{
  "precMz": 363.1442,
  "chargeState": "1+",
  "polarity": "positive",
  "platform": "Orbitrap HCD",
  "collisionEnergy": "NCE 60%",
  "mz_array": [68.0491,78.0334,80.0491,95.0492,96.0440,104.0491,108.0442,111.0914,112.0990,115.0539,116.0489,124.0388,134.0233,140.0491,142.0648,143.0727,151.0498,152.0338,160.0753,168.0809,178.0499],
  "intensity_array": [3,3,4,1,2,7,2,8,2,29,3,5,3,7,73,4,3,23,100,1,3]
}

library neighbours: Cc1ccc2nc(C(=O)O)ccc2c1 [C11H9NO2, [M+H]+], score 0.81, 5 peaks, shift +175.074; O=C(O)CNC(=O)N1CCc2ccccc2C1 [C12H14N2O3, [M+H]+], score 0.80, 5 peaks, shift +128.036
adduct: [M+H]+
formula: C20H18N4O3
fragments: 142.0648 C10H8N+; 140.0491 C10H6N+; 104.0491 C7H6N+
smiles: Cc1cc2ccccc2nc1C(=O)N1CC2CC1C2c1ocnc1C(N)=O
